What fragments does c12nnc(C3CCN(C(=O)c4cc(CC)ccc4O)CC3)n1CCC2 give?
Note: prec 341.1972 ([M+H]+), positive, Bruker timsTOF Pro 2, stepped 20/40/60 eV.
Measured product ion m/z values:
                      M/Z    relative abundance (%)                Annotation
                  82.0656                         5                    C5H8N+
                  85.0764                         3
                 110.0723                        10                   C5H8N3+
                 149.0607                        13                   C9H9O2+
                 176.1190                         9                 C10H14N3+
                 191.1295                         4                 C10H15N4+
                 193.1455                       100                 C10H17N4+
                 341.1976                        43               C19H25N4O2+
